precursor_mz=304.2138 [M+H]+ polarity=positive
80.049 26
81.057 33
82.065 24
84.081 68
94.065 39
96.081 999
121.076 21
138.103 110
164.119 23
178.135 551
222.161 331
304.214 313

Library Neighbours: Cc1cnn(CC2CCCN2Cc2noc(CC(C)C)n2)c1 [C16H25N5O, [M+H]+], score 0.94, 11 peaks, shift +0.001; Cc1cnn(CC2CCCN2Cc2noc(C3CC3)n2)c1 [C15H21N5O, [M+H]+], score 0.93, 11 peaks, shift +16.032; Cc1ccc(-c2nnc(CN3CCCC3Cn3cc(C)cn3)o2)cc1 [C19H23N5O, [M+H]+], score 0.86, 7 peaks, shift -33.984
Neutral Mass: 303.2059
Formula: C16H25N5O
Smiles: Cc1cnn(CC2CCCN2Cc2noc(C(C)(C)C)n2)c1
Instrument: Bruker timsTOF Pro 2
Collision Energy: stepped 20/40/60 eV
Ccs: 176.3
